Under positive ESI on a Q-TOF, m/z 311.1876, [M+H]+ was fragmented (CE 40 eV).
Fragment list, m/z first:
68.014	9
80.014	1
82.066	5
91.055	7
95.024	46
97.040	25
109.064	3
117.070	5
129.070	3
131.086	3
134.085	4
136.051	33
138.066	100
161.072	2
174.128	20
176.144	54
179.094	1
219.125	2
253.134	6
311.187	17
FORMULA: C18H22N4O
SMILES: C1CC(Cc2ccccc2)CCN1C(=O)c1cnc(C)nc1N
NAME: 5-(4-benzylpiperidine-1-carbonyl)-2-methylpyrimidin-4-amine
